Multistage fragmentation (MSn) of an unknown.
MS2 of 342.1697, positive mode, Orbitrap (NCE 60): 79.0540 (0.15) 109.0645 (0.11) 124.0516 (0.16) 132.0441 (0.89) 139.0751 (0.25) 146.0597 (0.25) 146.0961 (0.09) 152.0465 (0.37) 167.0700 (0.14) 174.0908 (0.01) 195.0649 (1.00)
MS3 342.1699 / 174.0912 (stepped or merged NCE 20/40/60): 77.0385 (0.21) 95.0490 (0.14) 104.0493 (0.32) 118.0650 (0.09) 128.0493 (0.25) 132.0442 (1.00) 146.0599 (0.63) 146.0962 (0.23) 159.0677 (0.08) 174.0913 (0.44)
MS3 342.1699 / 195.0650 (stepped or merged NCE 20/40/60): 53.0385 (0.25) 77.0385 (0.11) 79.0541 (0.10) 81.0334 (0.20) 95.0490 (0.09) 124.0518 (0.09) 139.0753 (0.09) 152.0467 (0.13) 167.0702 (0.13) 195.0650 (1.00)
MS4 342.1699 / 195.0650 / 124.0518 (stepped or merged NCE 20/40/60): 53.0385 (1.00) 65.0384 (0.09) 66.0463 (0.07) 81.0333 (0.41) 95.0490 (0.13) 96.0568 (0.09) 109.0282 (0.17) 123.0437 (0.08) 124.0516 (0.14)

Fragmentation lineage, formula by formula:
C20H24NO4+, minus C9H12O3 gives C11H12NO+
C20H24NO4+, minus C10H13N gives C10H11O4+, minus C3H3O2 gives C7H8O2+
1. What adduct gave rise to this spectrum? [M+H]+
2. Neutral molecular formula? C20H23NO4
3. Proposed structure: COc1cc(C(=O)N2c3ccccc3CCC2C)cc(OC)c1OC
4. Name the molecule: 2-methyl-1-(3,4,5-trimethoxybenzoyl)-1,2,3,4-tetrahydroquinoline
